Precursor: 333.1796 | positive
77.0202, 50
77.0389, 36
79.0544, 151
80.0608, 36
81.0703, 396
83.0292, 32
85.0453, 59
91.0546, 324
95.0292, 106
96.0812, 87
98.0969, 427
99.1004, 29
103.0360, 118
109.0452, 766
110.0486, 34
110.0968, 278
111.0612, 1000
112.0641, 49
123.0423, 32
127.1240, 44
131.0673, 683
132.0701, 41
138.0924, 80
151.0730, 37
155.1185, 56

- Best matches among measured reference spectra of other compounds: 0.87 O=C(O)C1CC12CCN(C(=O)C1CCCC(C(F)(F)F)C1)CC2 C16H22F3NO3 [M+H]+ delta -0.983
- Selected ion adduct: [M+H]+
- Formulas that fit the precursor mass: C16H23F3N2O2 (+3.5 ppm), C18H24N2O4 (-3.9 ppm), C21H23F3 (-8.6 ppm); 35 CHNOPSFCl formulas within 10 ppm
- Deduce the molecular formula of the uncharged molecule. C16H23F3N2O2
- Fragmentation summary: 131.0673 C7H9F2+, 109.0452 C7H6F+, 98.0969 C6H12N+
- RDBE: 5
- Structure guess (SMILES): O=C1CN(C(=O)C2CCCC(C(F)(F)F)C2)C2CCCCC2N1
- Which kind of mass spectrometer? Bruker timsTOF Pro 2
- Energy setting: 60 eV
- CCS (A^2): 178.3
